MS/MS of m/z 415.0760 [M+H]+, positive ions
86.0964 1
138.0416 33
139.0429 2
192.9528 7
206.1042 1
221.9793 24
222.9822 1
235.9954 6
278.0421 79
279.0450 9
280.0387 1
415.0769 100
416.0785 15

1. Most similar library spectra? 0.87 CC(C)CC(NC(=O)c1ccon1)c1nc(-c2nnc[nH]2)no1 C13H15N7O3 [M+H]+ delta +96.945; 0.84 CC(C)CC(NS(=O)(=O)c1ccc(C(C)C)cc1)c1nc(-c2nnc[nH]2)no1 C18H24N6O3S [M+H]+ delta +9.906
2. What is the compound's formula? C15H16ClFN6O3S
3. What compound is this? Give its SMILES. CC(C)CC(NS(=O)(=O)c1ccc(F)c(Cl)c1)c1nc(-c2nnc[nH]2)no1
4. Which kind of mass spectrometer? Bruker timsTOF Pro 2
5. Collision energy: 20 eV
6. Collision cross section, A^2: 198.8
